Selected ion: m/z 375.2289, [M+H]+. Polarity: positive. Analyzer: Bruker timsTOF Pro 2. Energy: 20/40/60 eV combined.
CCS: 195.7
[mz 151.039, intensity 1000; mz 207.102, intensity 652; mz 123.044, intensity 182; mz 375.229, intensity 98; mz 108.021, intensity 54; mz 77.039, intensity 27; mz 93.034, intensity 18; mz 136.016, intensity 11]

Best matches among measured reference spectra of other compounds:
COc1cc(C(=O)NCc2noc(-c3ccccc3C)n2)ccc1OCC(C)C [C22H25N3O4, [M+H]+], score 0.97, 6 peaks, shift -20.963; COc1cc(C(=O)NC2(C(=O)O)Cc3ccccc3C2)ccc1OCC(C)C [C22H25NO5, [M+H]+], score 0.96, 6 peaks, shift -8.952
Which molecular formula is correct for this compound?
C21H30N2O4
Annotated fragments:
207.102 C12H15O3+; 151.039 C8H7O3+; 123.044 C7H7O2+
Indicative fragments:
77.039 = phenyl
Predicted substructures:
amide; methoxy; benzene ring
Give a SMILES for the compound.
c1(OCC(C)C)ccc(C(=O)N2CCCN(C(=O)C3CC3)CC2)cc1OC
Common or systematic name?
1-cyclopropanecarbonyl-4-[3-methoxy-4-(2-methylpropoxy)benzoyl]-1,4-diazepane
